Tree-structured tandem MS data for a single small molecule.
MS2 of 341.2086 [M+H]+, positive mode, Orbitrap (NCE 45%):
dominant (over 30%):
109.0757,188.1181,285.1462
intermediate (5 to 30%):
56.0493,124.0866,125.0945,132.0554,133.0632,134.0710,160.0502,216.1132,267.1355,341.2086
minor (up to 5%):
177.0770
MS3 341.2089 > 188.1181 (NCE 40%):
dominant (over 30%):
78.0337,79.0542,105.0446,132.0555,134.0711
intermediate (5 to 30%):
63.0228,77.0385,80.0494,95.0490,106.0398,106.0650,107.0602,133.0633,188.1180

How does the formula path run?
C18H25N6O+ -(C7H11N3O)-> C11H14N3+
{"formula": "C18H24N6O", "smiles": "CCC(C)n1ncc2c(C(=O)Nc3c(C)nn(C)c3C)cc(C)nc21"}
